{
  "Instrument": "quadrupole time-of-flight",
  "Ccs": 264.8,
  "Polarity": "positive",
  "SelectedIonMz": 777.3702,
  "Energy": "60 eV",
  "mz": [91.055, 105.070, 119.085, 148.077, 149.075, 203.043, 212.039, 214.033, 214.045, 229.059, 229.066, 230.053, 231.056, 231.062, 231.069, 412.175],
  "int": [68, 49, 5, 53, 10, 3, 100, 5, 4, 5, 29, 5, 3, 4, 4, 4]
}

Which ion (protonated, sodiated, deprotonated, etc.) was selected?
[2M+H]+
Give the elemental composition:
C21H28N2O3S
Annotated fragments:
212.039 C9H10NO3S+; 148.077 C6H14NOS+; 91.055 C7H7+
What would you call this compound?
N-{5-[(2-benzyl-3-methylbutyl)sulfamoyl]-2-methylphenyl}acetamide
Enter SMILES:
CC(=O)Nc1cc(S(=O)(=O)NCC(Cc2ccccc2)C(C)C)ccc1C
